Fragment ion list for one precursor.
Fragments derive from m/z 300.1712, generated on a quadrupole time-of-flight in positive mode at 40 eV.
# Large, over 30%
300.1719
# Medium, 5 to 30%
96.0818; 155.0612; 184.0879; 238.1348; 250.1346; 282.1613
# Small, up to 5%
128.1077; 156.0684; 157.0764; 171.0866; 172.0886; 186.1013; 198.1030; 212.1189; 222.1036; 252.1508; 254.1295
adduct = [M+H]+
formula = C17H21N3O2
groups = alcohol, methoxy, benzene ring, piperidine, pyrimidine
smiles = COCC1(O)CCN(c2ccnc(-c3ccccc3)n2)CC1
